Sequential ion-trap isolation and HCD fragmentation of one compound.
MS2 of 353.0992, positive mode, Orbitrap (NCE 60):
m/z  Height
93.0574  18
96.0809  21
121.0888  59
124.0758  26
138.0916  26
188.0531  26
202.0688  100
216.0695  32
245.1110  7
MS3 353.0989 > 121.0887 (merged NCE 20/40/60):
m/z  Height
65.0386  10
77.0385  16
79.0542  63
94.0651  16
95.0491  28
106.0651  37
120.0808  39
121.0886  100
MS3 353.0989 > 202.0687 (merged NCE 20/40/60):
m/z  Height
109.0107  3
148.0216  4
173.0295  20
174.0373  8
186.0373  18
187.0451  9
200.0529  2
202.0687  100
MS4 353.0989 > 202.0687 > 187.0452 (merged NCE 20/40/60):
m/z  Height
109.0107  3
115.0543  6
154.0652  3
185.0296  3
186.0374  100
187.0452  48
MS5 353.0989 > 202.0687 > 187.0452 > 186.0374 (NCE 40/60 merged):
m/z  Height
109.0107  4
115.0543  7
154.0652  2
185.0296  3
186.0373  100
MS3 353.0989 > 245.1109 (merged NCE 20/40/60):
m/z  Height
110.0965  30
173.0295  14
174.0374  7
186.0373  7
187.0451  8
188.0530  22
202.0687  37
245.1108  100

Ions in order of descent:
C16H21N2O3S2+ -(C8H10NO3S2)-> C8H11N+
C16H21N2O3S2+ -(C4H9NO3S)-> C12H12NS+ -(CH3)-> C11H9NS+ -(H)-> C11H8NS+
C16H21N2O3S2+ -(C2H4O3S)-> C14H17N2S+
{"adduct": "[M+H]+", "formula": "C16H20N2O3S2", "smiles": "O=S1(=O)CC(O)C(N2CCC(c3nc4ccccc4s3)CC2)C1"}
